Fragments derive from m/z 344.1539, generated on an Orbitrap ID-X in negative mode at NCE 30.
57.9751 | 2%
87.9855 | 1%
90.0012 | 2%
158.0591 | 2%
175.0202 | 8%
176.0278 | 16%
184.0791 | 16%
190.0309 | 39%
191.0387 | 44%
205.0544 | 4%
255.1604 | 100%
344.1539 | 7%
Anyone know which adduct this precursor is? [M-H]-
Candidate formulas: C11H26Cl2FN7 (+0.3 ppm), C17H23N5OS (-3.3 ppm), C11H22F3N5O4 (-3.5 ppm), C14H24ClF4N3 (+4.9 ppm); 25 CHNOPSFCl formulas within 5 ppm
Composition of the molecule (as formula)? C17H23N5OS
Tentative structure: CC1CCCCC1NC(=O)CSc1nnc(-c2ccccc2)n1N
